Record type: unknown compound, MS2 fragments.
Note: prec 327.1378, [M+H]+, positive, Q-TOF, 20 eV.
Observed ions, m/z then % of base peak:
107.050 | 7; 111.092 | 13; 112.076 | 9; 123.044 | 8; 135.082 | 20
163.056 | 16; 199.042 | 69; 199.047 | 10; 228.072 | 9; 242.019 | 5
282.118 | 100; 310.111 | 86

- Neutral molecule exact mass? 326.1300
- formula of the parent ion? C15H23N2O4S+
- Exercise: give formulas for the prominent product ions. 310.111 C15H20NO4S+, 282.118 C14H20NO3S+, 228.072 C10H14NO3S+, 199.042 C9H11O3S+, 111.092 C6H11N2+
- What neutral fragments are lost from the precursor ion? H3N (ammonia) to 310.111, CH3NO (formamide (or NH3 + CO)) to 282.118
- Give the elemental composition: C15H22N2O4S
- Which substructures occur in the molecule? amide; sulfonamide; benzene ring; piperidine
- Any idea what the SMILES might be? C1CN(S(=O)(=O)c2ccc(C)cc2OCC)CCC1C(N)=O
- Name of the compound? 1-(2-ethoxy-4-methylbenzenesulfonyl)piperidine-4-carboxamide
